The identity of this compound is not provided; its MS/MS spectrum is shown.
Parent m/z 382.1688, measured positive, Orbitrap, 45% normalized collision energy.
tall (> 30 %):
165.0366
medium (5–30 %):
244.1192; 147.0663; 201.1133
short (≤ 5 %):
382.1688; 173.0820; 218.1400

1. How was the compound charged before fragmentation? [M+H]+
2. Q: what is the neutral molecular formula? C20H23N5OS
3. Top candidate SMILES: O=C(NC1CCN(c2nnc3ccccn23)CC1)c1cc2c(s1)CCCC2
4. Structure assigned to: N-(1-{[1,2,4]TRIAZOLO[4,3-A]PYRIDIN-3-YL}PIPERIDIN-4-YL)-4,5,6,7-TETRAHYDRO-1-BENZOTHIOPHENE-2-CARBOXAMIDE
